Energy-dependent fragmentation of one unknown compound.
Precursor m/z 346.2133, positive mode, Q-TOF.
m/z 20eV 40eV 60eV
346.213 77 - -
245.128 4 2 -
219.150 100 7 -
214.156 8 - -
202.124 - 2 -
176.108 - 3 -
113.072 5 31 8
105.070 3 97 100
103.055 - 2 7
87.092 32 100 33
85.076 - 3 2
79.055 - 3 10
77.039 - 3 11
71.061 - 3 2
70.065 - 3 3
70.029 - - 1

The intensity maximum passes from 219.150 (C13H19N2O+) at low energy to 105.070 (C8H9+) at high energy.
1. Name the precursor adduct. [M+H]+
2. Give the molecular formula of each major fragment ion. 219.150 C13H19N2O+, 113.072 C5H9N2O+, 105.070 C8H9+, 87.092 C4H11N2+, 79.055 C6H7+, 77.039 C6H5+
3. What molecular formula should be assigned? C19H27N3O3
4. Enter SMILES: Cc1ccccc1CC(=O)N1CCN(C(=O)NCC2CCCO2)CC1
